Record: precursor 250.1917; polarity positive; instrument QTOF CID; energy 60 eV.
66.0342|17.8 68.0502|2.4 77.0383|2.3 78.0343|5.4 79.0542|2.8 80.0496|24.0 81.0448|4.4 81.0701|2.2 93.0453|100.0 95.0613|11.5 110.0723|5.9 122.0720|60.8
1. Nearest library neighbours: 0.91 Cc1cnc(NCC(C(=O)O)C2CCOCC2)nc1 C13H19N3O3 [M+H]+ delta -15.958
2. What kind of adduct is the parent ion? [M+H]+
3. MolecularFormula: C14H23N3O
4. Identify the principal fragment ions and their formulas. 122.0720 C6H8N3+; 95.0613 C5H7N2+; 93.0453 C5H5N2+; 80.0496 C5H6N+; 66.0342 C4H4N+
5. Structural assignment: Cc1ccnc(NCC2CCOC2C(C)(C)C)n1
6. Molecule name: N-{[(2S,3R)-2-tert-butyloxolan-3-yl]methyl}-4-methylpyrimidin-2-amine
